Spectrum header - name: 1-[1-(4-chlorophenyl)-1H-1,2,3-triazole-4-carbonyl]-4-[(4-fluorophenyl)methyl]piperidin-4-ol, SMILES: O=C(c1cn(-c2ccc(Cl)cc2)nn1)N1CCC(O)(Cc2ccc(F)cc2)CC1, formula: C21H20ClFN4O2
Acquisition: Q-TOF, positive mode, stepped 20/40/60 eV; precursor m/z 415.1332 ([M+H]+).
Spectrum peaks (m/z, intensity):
397.123 17
235.038 13
208.114 32
208.078 9
192.119 8
190.103 64
180.022 100
178.006 38
175.093 9
173.077 6
150.012 16
147.061 14
145.053 12
138.012 8
117.058 18
111.001 7
109.046 39
80.050 6
CCS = 204.9
